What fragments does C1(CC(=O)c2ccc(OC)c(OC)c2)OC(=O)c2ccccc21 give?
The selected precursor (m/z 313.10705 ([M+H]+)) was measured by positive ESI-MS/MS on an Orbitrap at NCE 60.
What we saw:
strong (>30%): 165.05428 [C9H9O3+] 155.06984
medium (5-30%): 79.05384 [C6H7+] 95.04873 [C6H7O+] 122.03584 [C7H6O2+] 94.04091 [C6H6O+] 109.06438 [C7H9O+] 66.04605 91.05385 [C7H7+] 137.05933 [C8H9O2+] 81.06950 [C6H9+]
